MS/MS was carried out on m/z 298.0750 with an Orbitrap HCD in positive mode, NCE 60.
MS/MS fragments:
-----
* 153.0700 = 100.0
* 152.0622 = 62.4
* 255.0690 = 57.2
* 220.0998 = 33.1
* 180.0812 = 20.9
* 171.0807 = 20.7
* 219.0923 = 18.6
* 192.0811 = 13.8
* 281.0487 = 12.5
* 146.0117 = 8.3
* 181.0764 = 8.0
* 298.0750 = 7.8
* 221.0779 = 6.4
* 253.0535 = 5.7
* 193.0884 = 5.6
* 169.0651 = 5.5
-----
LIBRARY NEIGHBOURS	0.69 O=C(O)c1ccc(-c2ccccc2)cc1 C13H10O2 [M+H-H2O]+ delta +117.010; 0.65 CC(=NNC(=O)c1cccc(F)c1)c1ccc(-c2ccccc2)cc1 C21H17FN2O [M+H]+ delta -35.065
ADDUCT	[M+H]+
FORMULA	C16H12ClN3O
PRECURSOR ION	C16H13ClN3O+
SMILES	Nc1nc(=O)n(-c2cccc(-c3ccccc3)c2)cc1Cl
